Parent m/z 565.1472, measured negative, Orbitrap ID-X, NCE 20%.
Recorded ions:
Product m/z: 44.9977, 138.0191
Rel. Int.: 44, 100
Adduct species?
[M+HCOO]-
Formulas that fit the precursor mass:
C27H24N2O9 (+1.6 ppm), C15H31Cl2N8O6P (+1.7 ppm), C34H18F2N4 (-1.8 ppm), C16H32ClF3N2O9S (+4.0 ppm), C19H26ClF5N4O5 (-4.2 ppm); 270 CHNOPSFCl formulas within 5 ppm
Suggest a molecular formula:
C27H24N2O9
Major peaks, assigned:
138.0191 C6H4NO3-, 44.9977 CHO2-
Seeing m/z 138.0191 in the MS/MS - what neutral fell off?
C22H21NO8
What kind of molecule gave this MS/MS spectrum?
Organoheterocyclic compounds / Benzodioxoles
Structure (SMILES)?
O=C(Oc1ccc([N+](=O)[O-])cc1)N1CCC(C(O)(c2ccc3c(c2)OCO3)c2ccc3c(c2)OCO3)CC1
